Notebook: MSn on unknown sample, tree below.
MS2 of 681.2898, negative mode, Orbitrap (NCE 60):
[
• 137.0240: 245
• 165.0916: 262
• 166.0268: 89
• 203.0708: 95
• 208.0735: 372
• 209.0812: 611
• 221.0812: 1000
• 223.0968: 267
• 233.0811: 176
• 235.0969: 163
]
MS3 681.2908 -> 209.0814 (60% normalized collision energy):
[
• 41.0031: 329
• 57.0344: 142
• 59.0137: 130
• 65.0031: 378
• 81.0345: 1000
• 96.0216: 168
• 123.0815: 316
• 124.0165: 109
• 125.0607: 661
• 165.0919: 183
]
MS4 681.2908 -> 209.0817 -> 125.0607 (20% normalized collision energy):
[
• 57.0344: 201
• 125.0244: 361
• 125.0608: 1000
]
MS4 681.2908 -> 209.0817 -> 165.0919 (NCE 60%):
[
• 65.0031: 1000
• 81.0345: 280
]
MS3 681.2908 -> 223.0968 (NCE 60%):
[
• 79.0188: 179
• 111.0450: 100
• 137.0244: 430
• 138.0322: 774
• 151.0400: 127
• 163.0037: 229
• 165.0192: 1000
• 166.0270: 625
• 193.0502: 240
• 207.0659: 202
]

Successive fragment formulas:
C37H45O12- -(C26H32O8)-> C11H13O4- -(C4H4O2)-> C7H9O2-
C37H45O12- -(C26H32O8)-> C11H13O4- -(CO2)-> C10H13O2-
C37H45O12- -(C25H30O8)-> C12H15O4-
ADDUCT: [M-H]-
FORMULA: C37H46O12
SMILES: CCCC(=O)c1c(O)c(Cc2c(O)c(Cc3c(O)c(C)c(OC)c(C(=O)CCC)c3O)c(O)c(C(=O)C(C)CC)c2O)c(O)c(C)c1OC
NAME: Agrimol B
